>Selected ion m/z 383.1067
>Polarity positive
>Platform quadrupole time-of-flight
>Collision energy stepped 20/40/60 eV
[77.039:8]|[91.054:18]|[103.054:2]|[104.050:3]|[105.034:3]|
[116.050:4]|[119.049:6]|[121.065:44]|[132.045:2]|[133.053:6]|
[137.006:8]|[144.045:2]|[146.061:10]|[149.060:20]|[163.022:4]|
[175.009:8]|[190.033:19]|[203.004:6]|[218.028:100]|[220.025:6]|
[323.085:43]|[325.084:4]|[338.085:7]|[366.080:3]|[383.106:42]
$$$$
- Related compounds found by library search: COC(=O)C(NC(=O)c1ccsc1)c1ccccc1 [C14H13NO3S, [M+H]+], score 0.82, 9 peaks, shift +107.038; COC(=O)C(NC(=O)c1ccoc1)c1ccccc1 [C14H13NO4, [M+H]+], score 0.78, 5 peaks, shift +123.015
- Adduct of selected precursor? [M+H]+
- What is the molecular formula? C20H18N2O4S
- Major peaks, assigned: 323.085 C18H15N2O2S+, 218.028 C11H8NO2S+, 121.065 C8H9O+
- Note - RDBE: 13
- Any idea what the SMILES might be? COC(=O)C(NC(=O)c1csc(-c2ccccc2OC)n1)c1ccccc1
